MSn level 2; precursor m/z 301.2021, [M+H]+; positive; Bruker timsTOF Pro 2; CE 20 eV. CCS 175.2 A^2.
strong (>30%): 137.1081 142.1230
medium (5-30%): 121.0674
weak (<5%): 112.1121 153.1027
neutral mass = 300.1950
formula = C17H24N4O
fragments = 137.1081 C8H13N2+, 121.0674 C8H9O+
groups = amide; primary amine; benzene ring; pyrazole
smiles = CC(C)c1nn(C)cc1CN(C)C(=O)C(N)c1ccccc1
